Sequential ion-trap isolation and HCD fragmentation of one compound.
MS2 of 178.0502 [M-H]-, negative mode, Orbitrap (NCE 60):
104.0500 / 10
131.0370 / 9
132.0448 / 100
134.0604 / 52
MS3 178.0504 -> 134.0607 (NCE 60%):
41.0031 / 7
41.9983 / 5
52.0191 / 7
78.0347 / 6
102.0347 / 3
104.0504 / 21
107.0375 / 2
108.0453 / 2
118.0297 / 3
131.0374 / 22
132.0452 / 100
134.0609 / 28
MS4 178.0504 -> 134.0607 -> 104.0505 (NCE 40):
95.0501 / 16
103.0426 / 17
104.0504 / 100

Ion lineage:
C9H8NO3- -(CO2)-> C8H8NO- -(CH2O)-> C7H6N-
So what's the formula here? C9H9NO3. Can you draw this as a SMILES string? O=C(O)c1cc2c([nH]c1=O)CCC2.
